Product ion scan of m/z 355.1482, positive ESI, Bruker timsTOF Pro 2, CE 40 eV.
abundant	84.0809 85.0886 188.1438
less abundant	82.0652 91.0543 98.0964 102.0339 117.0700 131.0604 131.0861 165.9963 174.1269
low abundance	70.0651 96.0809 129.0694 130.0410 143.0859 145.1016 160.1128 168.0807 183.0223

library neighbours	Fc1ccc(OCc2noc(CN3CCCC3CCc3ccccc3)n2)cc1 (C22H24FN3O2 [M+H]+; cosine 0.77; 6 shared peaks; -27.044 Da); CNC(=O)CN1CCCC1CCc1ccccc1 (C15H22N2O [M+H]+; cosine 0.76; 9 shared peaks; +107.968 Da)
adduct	[M+H]+
neutral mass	354.1402
candidate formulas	C12H24ClFN6OS (+1.2 ppm), C20H22N2O2S (+2.0 ppm), C16H22N2O7 (-5.0 ppm), C15H20F2N6S (-8.2 ppm), C16H26Cl2F2N2 (-9.0 ppm); 78 CHNOPSFCl formulas within 10 ppm
formula	C20H22N2O2S
smiles	N#Cc1ccccc1S(=O)(=O)N1CCC(CCc2ccccc2)CC1
